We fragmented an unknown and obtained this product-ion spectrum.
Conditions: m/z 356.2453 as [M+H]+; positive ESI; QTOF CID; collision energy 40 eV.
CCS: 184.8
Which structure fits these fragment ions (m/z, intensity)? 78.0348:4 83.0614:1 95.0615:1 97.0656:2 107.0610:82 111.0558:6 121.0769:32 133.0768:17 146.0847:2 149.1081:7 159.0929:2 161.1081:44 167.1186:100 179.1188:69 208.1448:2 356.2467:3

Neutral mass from [M+H]+: 356.2453 - 1.0073 = 355.2380 Da.
A 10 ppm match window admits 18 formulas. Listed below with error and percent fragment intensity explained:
C17H30FN5O2 -0.9 ppm, 97%
C20H29N5O +2.3 ppm, 98%
C18H34N3O2P -2.4 ppm, 99%
C19H34ClN3O -2.9 ppm, 80%
C17H33N5OS -7.2 ppm, 97%
Tie-break: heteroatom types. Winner C20H29N5O (+2.3 ppm, RDBE 9); runner-up C18H34N3O2P needs more element kinds.
Identify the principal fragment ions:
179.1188 C10H15N2O+, loss of C10H15N3
167.1186 C9H15N2O+, loss of C11H15N3
161.1081 C10H13N2+, loss of C10H17N3O
149.1081 C9H13N2+, loss of C11H17N3O
133.0768 C8H9N2+, loss of C12H21N3O
121.0769 C7H9N2+, loss of C13H21N3O
111.0558 C5H7N2O+, loss of C15H23N3
107.0610 C6H7N2+, loss of C14H23N3O
78.0348 C5H4N+, loss of C15H26N4O
Likely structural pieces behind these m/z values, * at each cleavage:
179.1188 *CC1CCCOC1c1nccn1C
167.1186 *C1CCCOC1c1nccn1C
161.1081 *C1CCN(c2ccccn2)CC1
149.1081 *CCN(CC*)c1ccccn1
Here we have N-{[(2R,3S)-2-(1-methyl-1H-imidazol-2-yl)oxan-3-yl]methyl}-1-(pyridin-2-yl)piperidin-4-amine, C20H29N5O, whose SMILES is Cn1ccnc1C1OCCCC1CNC1CCN(c2ccccn2)CC1.
